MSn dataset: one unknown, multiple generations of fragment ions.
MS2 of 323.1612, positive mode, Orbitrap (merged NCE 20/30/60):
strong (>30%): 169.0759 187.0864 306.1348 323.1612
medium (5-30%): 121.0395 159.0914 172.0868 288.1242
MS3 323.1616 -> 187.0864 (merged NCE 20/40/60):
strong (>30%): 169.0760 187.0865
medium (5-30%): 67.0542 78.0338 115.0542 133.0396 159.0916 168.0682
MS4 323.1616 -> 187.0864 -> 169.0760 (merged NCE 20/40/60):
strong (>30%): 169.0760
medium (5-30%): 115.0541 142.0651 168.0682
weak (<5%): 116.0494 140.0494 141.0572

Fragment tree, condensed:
C17H19N6O+ -(C6H8N4)-> C11H11N2O+ -(H2O)-> C11H9N2+
What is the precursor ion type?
[M+H]+
Assigned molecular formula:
C17H18N6O
Propose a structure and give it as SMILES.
NC(=O)c1cnccc1N1CCC(c2nnc3ccccn23)CC1
